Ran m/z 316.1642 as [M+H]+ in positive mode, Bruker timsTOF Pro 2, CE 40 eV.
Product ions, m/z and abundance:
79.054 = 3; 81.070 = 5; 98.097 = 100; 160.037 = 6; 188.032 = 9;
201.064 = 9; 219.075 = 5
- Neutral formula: C15H20F3N3O
- SMILES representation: Cc1ncc(C(F)(F)F)cc1C(=O)N(C)C1CCCNCC1
- So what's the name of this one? N-(azepan-4-yl)-N,2-dimethyl-5-(trifluoromethyl)pyridine-3-carboxamide
